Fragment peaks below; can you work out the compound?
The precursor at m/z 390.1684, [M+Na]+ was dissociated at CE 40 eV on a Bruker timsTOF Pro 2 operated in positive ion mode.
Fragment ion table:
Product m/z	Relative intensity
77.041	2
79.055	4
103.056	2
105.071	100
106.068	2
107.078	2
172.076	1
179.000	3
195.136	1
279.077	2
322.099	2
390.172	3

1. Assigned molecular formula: C22H25NO4
2. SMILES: Cc1ccccc1COC(C)C(=O)N1CC(C(=O)O)C(c2ccccc2)C1
3. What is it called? (3S,4R)-1-{2-[(2-methylphenyl)methoxy]propanoyl}-4-phenylpyrrolidine-3-carboxylic acid
